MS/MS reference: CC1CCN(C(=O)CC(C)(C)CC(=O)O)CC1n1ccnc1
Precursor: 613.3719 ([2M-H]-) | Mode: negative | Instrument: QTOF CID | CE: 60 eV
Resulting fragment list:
MEDIUM: 67.029 [C3H3N2-] 97.065 [C6H9O-] 141.055 [C7H9O3-] 206.129 [C11H16N3O-] 238.145 [C13H20NO3-] | LARGE: 306.183 [C16H24N3O3-]
CCS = 253.4
